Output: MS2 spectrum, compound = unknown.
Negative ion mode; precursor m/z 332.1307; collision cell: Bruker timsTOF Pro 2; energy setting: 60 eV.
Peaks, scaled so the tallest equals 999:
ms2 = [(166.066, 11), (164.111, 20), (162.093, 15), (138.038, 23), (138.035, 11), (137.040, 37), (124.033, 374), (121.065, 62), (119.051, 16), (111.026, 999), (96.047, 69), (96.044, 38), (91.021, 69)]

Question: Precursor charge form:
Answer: [M-H]-
Question: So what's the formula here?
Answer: C18H20FNO4
Question: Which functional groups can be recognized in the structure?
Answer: carboxylic acid; amide; benzene ring; aryl fluoride
Question: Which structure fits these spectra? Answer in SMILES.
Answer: O=C(O)C12CCC(C(=O)N3CCOc4cccc(F)c4C3)(CC1)C2
Question: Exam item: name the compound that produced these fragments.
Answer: 4-(6-fluoro-2,3,4,5-tetrahydro-1,4-benzoxazepine-4-carbonyl)bicyclo[2.2.1]heptane-1-carboxylic acid
